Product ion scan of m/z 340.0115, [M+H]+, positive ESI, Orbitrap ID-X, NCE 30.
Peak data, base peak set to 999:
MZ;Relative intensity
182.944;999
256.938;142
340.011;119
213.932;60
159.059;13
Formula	C13H14BrN3OS
Smiles	CC(C)(C)c1nsc(NC(=O)c2ccccc2Br)n1
